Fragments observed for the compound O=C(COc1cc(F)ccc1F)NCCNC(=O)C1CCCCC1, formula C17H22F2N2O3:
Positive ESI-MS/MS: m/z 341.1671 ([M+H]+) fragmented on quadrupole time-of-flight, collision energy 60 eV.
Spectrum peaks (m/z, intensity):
major (over 30%): m/z 83.0856,85.0524
moderate (5 to 30%): m/z 84.0682,143.0307,154.1233
CCS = 186.4
